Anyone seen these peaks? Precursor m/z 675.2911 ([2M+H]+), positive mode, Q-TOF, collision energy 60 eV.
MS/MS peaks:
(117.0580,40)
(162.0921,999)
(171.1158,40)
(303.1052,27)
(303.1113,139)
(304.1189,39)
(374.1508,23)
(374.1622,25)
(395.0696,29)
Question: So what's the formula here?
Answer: C19H19N3O3
Question: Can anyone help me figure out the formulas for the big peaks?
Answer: 303.1113 C19H15N2O2+, 162.0921 C10H12NO+, 117.0580 C8H7N+
Question: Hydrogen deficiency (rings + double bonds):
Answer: 12
Question: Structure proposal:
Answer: CC(Nc1ccc2c(c1)COC2)C(=O)N1CC(=O)Nc2ccccc21
